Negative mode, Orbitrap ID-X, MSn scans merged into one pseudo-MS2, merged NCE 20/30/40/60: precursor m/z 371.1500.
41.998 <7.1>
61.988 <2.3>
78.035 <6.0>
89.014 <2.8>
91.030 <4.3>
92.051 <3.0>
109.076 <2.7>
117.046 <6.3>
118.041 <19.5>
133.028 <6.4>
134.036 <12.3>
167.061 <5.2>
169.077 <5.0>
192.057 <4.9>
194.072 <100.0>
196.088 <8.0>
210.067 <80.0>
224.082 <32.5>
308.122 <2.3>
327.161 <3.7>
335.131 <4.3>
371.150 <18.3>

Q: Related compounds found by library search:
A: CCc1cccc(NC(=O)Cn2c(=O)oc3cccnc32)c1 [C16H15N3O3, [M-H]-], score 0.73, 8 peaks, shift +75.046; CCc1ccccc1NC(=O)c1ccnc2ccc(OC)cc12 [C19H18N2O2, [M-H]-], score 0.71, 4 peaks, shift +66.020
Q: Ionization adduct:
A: [M-H]-
Q: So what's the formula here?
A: C22H20N4O2
Q: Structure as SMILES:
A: Cc1cccc(NC(=O)Cn2c(=O)n(-c3ccccc3)c3ncccc32)c1C
